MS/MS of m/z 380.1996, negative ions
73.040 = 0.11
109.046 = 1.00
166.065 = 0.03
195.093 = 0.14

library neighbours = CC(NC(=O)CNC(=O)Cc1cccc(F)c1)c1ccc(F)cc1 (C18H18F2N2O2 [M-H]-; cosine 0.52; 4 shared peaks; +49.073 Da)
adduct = [M+HCOO]-
formula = C18H26FN3O2
precursor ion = C19H27FN3O4-
rdbe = 7
groups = amide, urea, benzene ring, aryl fluoride
smiles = CC1CCCCC1NC(=O)NCC(=O)NCCc1ccc(F)cc1
instrument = Bruker timsTOF Pro 2
collision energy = 60 eV
ccs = 194.2
